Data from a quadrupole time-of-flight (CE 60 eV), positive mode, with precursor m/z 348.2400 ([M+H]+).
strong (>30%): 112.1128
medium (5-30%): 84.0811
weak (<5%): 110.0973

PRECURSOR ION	C18H30N5O2+
FRAGMENTS	112.1128 C7H14N+; 84.0811 C5H10N+
FORMULA	C18H29N5O2
RDBE	7
GROUPS	amide, tertiary amine, piperidine, morpholine, pyrimidine
SMILES	CCN1CCCCC1C(=O)N1CCOC(c2ccnc(N(C)C)n2)C1
